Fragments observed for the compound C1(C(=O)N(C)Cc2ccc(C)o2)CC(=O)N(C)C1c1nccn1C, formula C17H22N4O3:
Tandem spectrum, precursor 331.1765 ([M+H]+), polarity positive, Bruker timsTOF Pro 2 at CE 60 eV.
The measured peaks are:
83.061 (0.060) <C4H7N2+>
95.050 (1.000) <C6H7O+>
98.061 (0.028) <C5H8NO+>
119.061 (0.025) <C7H7N2+>
121.077 (0.059) <C7H9N2+>
CCS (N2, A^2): 178.8
